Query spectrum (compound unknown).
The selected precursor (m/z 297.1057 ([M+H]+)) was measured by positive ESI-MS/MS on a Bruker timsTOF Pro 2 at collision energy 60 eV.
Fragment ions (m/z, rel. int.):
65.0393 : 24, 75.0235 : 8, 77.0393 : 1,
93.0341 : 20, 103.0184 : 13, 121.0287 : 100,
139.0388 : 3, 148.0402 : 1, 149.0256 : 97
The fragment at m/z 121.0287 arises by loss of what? C7H10F2N2O
Best-fit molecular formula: C14H14F2N2O3
What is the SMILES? CC(C)(C)OC(=O)c1ccc(-c2nnc(C(F)F)o2)cc1
